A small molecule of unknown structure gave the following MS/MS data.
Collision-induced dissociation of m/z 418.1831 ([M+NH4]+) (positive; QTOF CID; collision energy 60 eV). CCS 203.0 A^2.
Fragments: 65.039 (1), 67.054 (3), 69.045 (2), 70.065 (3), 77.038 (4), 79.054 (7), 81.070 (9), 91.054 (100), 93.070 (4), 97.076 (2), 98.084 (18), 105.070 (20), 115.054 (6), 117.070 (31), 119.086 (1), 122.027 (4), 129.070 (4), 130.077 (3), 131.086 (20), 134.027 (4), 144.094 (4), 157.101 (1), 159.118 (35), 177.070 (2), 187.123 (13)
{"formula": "C18H28N2O4S2", "smiles": "CS(=O)(=O)N1CCCN(S(=O)(=O)c2ccc(C3CCCCC3)cc2)CC1"}
